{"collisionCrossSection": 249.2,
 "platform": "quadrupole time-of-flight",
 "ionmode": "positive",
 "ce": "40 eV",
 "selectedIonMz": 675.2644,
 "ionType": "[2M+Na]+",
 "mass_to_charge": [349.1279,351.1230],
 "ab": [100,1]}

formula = C17H18N4O3
